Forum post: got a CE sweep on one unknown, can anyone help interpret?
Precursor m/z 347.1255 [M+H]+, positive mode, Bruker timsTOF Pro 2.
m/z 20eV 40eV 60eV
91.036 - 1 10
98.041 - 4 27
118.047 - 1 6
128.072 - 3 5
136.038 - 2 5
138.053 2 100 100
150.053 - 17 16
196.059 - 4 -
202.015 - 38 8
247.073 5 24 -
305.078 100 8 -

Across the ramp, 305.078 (C9H16F3N2O4S+) is the base peak at the low end and 138.053 (C5H7F3N+) at the high end.
formula	C12H21F3N2O4S
smiles	CC(C)OCC(=O)N1CC(C(F)(F)F)C(S(=O)(=O)N(C)C)C1
name	(3S,4S)-N,N-dimethyl-1-[2-(propan-2-yloxy)acetyl]-4-(trifluoromethyl)pyrrolidine-3-sulfonamide
